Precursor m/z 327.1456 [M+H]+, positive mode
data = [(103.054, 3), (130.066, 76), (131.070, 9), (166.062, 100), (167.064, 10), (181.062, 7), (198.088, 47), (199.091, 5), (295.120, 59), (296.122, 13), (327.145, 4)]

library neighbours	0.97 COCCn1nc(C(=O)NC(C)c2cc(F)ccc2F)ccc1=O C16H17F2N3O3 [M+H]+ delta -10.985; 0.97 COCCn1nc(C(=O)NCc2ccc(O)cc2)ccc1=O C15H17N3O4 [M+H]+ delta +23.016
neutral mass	326.1379
formula	C17H18N4O3
neutral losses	CH4O (methanol) to 295.120
smiles	COCCn1nc(C(=O)NC(C)c2ccc(C#N)cc2)ccc1=O
instrument	Bruker timsTOF Pro 2
collision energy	20 eV
ccs	188.1
